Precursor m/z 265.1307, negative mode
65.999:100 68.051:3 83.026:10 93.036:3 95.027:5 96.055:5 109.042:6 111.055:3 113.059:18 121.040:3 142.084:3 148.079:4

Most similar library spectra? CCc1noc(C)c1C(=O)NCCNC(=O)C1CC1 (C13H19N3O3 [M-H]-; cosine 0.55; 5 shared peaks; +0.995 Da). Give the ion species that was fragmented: [M-H]-. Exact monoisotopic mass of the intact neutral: 266.1379. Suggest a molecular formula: C12H18N4O3. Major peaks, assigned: 109.042 C5H5N2O-; 95.027 C4H3N2O-; 65.999 C3NO-. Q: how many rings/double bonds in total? 6. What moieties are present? carboxylic acid, amide. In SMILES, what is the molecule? CCn1cc(C(=O)NCC(CC2CC2)C(=O)O)nn1. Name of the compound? 2-(cyclopropylmethyl)-3-[(1-ethyl-1H-1,2,3-triazol-4-yl)formamido]propanoic acid. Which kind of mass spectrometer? Bruker timsTOF Pro 2. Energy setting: 60 eV. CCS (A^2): 169.7.
